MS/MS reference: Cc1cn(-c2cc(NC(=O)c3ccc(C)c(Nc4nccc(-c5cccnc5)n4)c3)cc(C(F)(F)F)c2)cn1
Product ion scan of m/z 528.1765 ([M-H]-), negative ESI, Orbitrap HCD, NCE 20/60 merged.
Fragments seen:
**strong [over 30%]** 528.1744 [C28H21F3N7O-], 240.0746 [C11H9F3N3-]
**medium [5 to 30%]** 266.0537, 239.0431, 201.0275 [C11H3F2N2-]
**weak [up to 5%]** 171.0672 [C9H7N4-], 213.0637 [C10H8F3N2-]
